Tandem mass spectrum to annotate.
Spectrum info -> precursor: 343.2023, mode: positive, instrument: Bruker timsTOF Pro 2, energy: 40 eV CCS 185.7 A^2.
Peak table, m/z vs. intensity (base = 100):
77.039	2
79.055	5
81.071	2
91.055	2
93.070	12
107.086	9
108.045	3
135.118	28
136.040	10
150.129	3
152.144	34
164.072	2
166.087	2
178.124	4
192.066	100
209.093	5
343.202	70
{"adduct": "[M+H]+", "formula": "C20H26N2O3", "smiles": "CCC(=O)Nc1ccc(O)c(C(=O)N2CC3CC4CC(C3)CC2C4)c1"}
